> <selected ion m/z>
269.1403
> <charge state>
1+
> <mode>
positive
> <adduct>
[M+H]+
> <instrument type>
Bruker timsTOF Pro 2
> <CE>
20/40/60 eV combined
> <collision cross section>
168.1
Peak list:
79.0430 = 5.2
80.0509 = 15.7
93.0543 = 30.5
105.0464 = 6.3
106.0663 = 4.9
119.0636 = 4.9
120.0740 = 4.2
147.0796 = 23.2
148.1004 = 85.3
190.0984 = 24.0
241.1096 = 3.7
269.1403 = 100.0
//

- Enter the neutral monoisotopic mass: 268.1324
- Anyone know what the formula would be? C15H16N4O
- Interpreted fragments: 190.0984 C10H12N3O+; 148.1004 C9H12N2+; 105.0464 C6H5N2+; 80.0509 C5H6N+; 79.0430 C5H5N+
- Candidate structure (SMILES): C(=O)(c1cnc(C)cn1)N1CCCC1c1ccncc1
